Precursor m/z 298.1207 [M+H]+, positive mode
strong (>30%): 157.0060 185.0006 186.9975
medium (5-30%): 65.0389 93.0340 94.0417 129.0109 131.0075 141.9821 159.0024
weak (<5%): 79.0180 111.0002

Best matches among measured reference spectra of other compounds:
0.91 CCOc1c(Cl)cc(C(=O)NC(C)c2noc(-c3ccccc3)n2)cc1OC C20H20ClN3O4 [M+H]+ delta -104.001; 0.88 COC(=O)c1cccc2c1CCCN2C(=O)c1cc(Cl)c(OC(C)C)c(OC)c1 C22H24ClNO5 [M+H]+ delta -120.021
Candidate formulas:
C15H20ClNO3 (+0.8 ppm), C10H21Cl2N5O (+3.7 ppm), C9H15N9OS (+4.7 ppm); 32 CHNOPSFCl formulas within 10 ppm
Molecular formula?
C15H20ClNO3
Which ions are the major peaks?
185.0006 C8H6ClO3+; 157.0060 C7H6ClO2+; 129.0109 C6H6ClO+; 111.0002 C6H4Cl+
Please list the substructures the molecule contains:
amide, methoxy, benzene ring, aryl chloride
Structure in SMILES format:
COc1cc(C(=O)NC2CC2)cc(Cl)c1OCC(C)C
What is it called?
3-chloro-N-cyclopropyl-5-methoxy-4-(2-methylpropoxy)benzamide
Which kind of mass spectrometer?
Bruker timsTOF Pro 2
Collision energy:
40 eV
Collision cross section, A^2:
175.1
